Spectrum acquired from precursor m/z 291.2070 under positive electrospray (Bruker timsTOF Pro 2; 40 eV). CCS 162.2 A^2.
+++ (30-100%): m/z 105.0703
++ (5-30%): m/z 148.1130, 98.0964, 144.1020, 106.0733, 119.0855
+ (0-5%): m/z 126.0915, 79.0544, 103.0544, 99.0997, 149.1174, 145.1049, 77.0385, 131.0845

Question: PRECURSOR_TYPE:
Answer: [M+H]+
Question: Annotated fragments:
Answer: 148.1130 C10H14N+; 144.1020 C7H14NO2+; 126.0915 C7H12NO+; 119.0855 C9H11+; 105.0703 C8H9+; 98.0964 C6H12N+; 79.0544 C6H7+
Question: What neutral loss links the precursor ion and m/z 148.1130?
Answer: C7H13NO2
Question: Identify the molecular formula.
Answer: C17H26N2O2
Question: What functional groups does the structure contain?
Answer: amide, alcohol, secondary amine, benzene ring, piperidine
Question: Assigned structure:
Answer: CC1(C(=O)N(CCO)CCc2ccccc2)CCCNC1
Question: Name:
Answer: N-(2-hydroxyethyl)-3-methyl-N-(2-phenylethyl)piperidine-3-carboxamide
